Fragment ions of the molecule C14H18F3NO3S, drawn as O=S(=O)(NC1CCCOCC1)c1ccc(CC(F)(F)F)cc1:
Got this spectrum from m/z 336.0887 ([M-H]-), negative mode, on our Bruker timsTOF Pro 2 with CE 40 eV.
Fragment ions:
strong (>30%): 159.0426 174.0532 200.0686 214.0844 223.0042 238.0160 336.0901
medium (5-30%): 68.9961 175.0375 178.0537 264.0310
weak (<5%): 63.9631 112.0761 202.9981 206.0022 226.0840
CCS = 175.1
